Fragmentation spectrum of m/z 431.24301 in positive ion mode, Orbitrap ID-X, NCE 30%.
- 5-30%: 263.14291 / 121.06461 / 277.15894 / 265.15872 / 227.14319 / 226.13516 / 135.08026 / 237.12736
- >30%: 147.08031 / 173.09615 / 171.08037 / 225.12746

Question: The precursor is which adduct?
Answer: [M+H]+
Question: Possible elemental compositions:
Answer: C25H34O6 (+0.5 ppm), C19H35N4O5P (+2.9 ppm), C20H35ClF4N2O (-3.9 ppm); 52 CHNOPSFCl formulas within 5 ppm
Question: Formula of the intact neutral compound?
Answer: C25H34O6
Question: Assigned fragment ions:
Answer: 173.09615 C12H13O+; 171.08037 C12H11O+; 147.08031 C10H11O+
Question: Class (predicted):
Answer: Steroids and steroid derivatives / Hydroxysteroids
Question: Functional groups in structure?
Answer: ketone; alcohol; steroid-type tetracycle
Question: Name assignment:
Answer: budesonide
Question: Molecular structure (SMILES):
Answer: O=C(CO)C12OC(CCC)OC1CC1C3CCC4=CC(=O)C=CC4(C)C3C(O)CC12C
